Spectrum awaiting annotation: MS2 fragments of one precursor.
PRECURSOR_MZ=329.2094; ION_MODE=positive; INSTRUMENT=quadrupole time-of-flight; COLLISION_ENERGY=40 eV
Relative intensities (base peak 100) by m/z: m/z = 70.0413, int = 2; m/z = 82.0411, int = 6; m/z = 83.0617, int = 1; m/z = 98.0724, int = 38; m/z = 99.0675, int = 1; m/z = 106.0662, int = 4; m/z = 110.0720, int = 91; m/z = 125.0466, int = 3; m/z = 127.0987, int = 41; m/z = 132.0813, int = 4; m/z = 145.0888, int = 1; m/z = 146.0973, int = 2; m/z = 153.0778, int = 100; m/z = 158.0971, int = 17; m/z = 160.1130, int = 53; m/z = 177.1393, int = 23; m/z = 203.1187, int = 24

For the [M+H]+ case the neutral comes to 329.2094 - 1.0073 = 328.2021 Da.
With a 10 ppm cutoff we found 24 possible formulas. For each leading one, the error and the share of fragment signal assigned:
C14H25FN6O2 -0.5 ppm, 79%
C15H29N4O2P -2.1 ppm, 78%
C17H24N6O +2.9 ppm, 87%
C14H28N6OS -7.3 ppm, 77%
Formula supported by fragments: C17H24N6O, +2.9 ppm, RDBE 9.
Peak-by-peak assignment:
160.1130 C11H14N+, loss of C6H11N5O
153.0778 C6H9N4O+, loss of C11H16N2
127.0987 C5H11N4+, loss of C12H14N2O
110.0720 C5H8N3+, loss of C12H17N3O
98.0724 C4H8N3+, loss of C13H17N3O
Product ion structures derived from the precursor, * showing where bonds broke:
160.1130 *CC1CCN(c2ccccc2)C1
153.0778 *C(=O)NCc1nncn1CC
127.0987 *NCc1nncn1CC
110.0720 *Cc1nncn1CC
Taken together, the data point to 3-[(4-ethyl-4H-1,2,4-triazol-3-yl)methyl]-1-[(1-phenylpyrrolidin-3-yl)methyl]urea (C17H24N6O; CCn1cnnc1CNC(=O)NCC1CCN(c2ccccc2)C1).
